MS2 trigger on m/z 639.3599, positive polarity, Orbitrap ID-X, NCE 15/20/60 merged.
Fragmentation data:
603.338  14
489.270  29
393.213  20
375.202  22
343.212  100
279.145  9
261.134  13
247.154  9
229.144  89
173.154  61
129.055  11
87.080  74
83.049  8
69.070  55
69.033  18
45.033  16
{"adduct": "[M+H]+", "formula": "C30H54O14", "smiles": "OC(C(O)CO)C(O)C(O)COC(=O)C(OC(=O)C(OC(=O)C(OC(=O)C(O)C(C)CC)C(C)CC)C(C)CC)C(C)CC"}
